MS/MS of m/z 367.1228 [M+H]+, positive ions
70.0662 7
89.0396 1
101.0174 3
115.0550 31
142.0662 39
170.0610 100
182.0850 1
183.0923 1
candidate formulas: C19H18N4O2S (+1.3 ppm), C15H23FO7S (+1.8 ppm), C8H21ClF2N8O2S (-2.6 ppm), C10H19ClN8O5 (-3.2 ppm), C9H24FN4O6PS (+4.7 ppm); 124 CHNOPSFCl formulas within 10 ppm
formula: C19H18N4O2S
fragments: 170.0610 C11H8NO+; 142.0662 C10H8N+; 70.0662 C4H8N+
diagnostic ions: 70.0662 = pyrrolinium (proline/pyrrolidine immonium)
smiles: O=C(Nc1nccs1)C1CCCN1C(=O)Cc1cnc2ccccc2c1
instrument: Bruker timsTOF Pro 2
collision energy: 60 eV
ccs: 180.0
